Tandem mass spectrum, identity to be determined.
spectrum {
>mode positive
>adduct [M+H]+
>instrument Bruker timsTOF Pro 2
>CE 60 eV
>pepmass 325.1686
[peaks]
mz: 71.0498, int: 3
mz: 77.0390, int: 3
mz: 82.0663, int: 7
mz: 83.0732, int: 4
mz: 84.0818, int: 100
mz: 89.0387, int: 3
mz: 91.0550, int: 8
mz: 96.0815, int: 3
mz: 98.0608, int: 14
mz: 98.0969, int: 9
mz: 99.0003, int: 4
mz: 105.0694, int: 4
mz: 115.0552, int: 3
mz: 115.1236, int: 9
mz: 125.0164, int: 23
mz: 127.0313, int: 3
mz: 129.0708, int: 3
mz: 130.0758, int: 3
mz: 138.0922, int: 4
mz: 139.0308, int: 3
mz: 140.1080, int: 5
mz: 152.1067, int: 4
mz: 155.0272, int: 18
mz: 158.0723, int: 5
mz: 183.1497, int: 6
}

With [M+H]+ as the ion type, we get M = 325.1686 - 1.0073 = 324.1613.
Formula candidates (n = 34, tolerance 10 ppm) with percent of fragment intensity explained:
C17H25ClN2O2 +2.7 ppm, 96%
C16H25N2O3P +3.2 ppm, 97%
C15H21FN4O3 +4.8 ppm, 99%
Product-ion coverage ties C17H25ClN2O2 with C15H21FN4O3; formula assigned as C17H25ClN2O2 (+2.7 ppm, RDBE 6).
Explained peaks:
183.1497 C10H19N2O+, loss of C7H7ClO
155.0272 C8H8ClO+, loss of C9H18N2O
125.0164 C7H6Cl+, loss of C10H20N2O2; chlorobenzyl
115.1236 C6H15N2+, loss of C11H11ClO2
98.0969 C6H12N+, loss of C11H14ClNO2
98.0608 C5H8NO+, loss of C12H18ClNO
91.0550 C7H7+, loss of C10H19ClN2O2
84.0818 C5H10N+, loss of C12H16ClNO2
82.0663 C5H8N+, loss of C12H18ClNO2
Pieces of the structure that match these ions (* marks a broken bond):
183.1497 *CCCC(=O)N1CCC(CNC)C1
155.0272 *COc1ccc(Cl)c(C)c1
125.0164 *c1ccc(Cl)c(C)c1
115.1236 *N1CCC(CNC)C1
Formula C17H25ClN2O2 - structure CNCC1CCN(C(=O)CCCOc2ccc(Cl)c(C)c2)C1.
